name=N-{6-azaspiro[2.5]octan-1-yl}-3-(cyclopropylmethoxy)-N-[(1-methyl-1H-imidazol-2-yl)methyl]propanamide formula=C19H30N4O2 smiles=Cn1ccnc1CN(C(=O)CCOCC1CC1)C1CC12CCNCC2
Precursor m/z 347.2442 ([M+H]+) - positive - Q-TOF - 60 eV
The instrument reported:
- Large [>30%]: 95.0606 [C5H7N2+]
- Medium [5-30%]: 83.0606 [C4H7N2+], 110.0970 [C7H12N+]
- Small [<5%]: 96.0809 [C6H10N+], 108.0803 [C7H10N+], 122.0965 [C8H12N+]
